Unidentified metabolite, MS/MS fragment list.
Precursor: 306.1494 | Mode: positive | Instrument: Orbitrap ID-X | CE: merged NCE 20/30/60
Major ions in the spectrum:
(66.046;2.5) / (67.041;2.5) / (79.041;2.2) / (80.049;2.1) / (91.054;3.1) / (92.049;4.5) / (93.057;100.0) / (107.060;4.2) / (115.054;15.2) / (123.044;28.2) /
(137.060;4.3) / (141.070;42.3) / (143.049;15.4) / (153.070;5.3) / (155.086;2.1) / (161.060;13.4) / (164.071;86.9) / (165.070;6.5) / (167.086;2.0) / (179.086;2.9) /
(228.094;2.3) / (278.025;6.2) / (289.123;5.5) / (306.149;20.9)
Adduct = [M+H]+
Neutral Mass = 305.1416
Precursor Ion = C20H20NO2+
Fragments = 164.071 C9H10NO2+; 143.049 C10H7O+; 141.070 C11H9+; 123.044 C7H7O2+; 93.057 C6H7N+
Formula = C20H19NO2
Rdbe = 12
Class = Tetrahydroisoquinolines
Smiles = Oc1cc2c(cc1O)C(Cc1cccc3ccccc13)NCC2
